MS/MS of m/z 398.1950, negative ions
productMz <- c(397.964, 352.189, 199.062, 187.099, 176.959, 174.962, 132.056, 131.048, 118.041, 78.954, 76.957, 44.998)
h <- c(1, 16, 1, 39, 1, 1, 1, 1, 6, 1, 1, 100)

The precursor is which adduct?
[M+HCOO]-
What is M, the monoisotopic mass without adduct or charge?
353.1964
Which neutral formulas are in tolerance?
C16H32ClNO5 (-0.3 ppm), C18H23N7O (+1.1 ppm), C10H27N9O3S (+2.9 ppm), C14H31N3O5S (-4.7 ppm); 20 CHNOPSFCl formulas within 5 ppm
What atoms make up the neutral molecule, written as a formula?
C18H23N7O
Major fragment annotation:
352.189 C18H22N7O-, 187.099 C10H11N4-, 118.041 C6H4N3-
Which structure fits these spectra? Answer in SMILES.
Cc1c(C(C)NC(=O)N2CCN(c3ccc(C#N)cn3)CC2)cnn1C
Which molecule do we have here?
4-(5-cyanopyridin-2-yl)-N-[1-(1,5-dimethyl-1H-pyrazol-4-yl)ethyl]piperazine-1-carboxamide
Instrument:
Orbitrap ID-X
Which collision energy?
NCE 15/20/60 merged
